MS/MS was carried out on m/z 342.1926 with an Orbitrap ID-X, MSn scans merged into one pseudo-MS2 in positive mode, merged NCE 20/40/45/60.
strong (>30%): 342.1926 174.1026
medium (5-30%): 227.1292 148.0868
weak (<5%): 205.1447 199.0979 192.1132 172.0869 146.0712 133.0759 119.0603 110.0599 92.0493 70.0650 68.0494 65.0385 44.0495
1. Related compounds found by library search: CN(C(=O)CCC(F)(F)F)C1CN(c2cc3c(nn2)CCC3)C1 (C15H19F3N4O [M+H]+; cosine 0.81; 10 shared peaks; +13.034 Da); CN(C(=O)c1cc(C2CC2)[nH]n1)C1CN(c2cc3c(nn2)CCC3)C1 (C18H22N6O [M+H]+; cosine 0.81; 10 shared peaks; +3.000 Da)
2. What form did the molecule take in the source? [M+H]+
3. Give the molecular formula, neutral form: C18H23N5O2
4. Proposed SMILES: Cc1noc(C)c1CC(=O)N(C)C1CN(c2cc3c(nn2)CCC3)C1
5. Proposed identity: N-(1-{5H,6H,7H-cyclopenta[c]pyridazin-3-yl}azetidin-3-yl)-2-(3,5-dimethyl-1,2-oxazol-4-yl)-N-methylacetamide
